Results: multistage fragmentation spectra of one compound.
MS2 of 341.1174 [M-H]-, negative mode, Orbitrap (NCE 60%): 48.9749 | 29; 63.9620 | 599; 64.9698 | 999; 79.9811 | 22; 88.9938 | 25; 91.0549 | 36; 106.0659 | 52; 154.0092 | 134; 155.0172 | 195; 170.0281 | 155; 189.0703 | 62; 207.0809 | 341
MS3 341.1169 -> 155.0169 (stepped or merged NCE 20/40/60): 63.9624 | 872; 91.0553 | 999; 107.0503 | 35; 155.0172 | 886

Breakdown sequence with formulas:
C15H21N2O5S- -(C8H14N2O3)-> C7H7O2S-
Q: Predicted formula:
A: C15H22N2O5S
Q: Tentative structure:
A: Cc1cc(C(=O)O)ccc1S(=O)(=O)NCCN1CCCOCC1
